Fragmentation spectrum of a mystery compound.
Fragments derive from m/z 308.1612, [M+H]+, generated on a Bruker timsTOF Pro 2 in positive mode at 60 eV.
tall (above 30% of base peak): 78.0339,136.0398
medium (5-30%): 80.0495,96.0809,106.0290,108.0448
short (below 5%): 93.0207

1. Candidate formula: C15H21N3O4
2. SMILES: CNC(=O)CC1(O)CCCN(C(=O)c2cccnc2OC)C1
3. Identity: 2-[3-hydroxy-1-(2-methoxypyridine-3-carbonyl)piperidin-3-yl]-N-methylacetamide
